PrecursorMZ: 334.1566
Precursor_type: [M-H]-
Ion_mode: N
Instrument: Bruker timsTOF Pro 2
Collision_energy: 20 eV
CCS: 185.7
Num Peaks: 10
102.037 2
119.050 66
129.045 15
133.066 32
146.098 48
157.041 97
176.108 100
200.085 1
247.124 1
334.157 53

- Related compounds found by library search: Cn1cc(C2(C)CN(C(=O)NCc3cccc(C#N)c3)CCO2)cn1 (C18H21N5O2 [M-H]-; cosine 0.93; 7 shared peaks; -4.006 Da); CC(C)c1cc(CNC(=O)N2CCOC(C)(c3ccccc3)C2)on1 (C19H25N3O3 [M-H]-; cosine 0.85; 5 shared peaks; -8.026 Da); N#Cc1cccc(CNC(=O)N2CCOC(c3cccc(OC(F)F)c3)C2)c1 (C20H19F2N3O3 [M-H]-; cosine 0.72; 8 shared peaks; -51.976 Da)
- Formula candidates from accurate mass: C20H21N3O2 (+1.5 ppm), C12H26ClN7S (-6.0 ppm), C13H18FN9O (+6.1 ppm), C15H27FNO4P (-6.9 ppm), C14H26ClN3O4 (+8.0 ppm); 36 CHNOPSFCl formulas within 10 ppm
- Anyone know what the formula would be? C20H21N3O2
- Give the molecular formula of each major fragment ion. 176.108 C11H14NO-; 157.041 C9H5N2O-; 119.050 C8H7O-
- Groups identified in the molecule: nitrile; urea; benzene ring; morpholine
- Which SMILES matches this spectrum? CC1(c2ccccc2)CN(C(=O)NCc2cccc(C#N)c2)CCO1
